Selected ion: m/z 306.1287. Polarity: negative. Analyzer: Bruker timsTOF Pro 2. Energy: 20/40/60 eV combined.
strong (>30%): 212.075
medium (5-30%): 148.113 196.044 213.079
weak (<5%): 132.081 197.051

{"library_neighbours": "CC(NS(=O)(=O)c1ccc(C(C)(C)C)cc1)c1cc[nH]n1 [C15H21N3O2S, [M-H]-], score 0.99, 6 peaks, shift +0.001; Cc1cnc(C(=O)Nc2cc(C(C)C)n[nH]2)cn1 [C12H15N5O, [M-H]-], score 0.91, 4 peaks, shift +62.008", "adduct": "[M-H]-", "neutral_mass": "307.1354", "candidate_formulas": "C8H21N9S2 (-0.5 ppm), C15H21N3O2S (+1.7 ppm), C14H26ClNO2S (-4.2 ppm), C15H18FN3O3 (+9.0 ppm); 31 CHNOPSFCl formulas within 10 ppm", "formula": "C15H21N3O2S", "fragments": "212.075 C10H14NO2S-, 196.044 C9H10NO2S-", "groups": "sulfonamide; benzene ring; imidazole", "smiles": "CC(NS(=O)(=O)c1ccc(C(C)(C)C)cc1)c1ncc[nH]1"}
